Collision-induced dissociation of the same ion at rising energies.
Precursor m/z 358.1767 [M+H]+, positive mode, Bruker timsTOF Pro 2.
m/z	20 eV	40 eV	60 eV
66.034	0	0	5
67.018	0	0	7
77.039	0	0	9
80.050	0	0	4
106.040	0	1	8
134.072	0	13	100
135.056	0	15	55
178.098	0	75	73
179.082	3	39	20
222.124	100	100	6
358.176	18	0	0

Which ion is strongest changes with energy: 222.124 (C11H16N3O2+) at the low end, 134.072 (C7H8N3+) at the high end.
{"fragments": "222.124 C11H16N3O2+; 179.082 C9H11N2O2+; 178.098 C9H12N3O+; 135.056 C7H7N2O+; 134.072 C7H8N3+", "formula": "C19H23N3O4", "smiles": "COc1ccc2c(c1)CN(C(=O)c1n[nH]c3c1CC(C)OC3C)CCO2"}
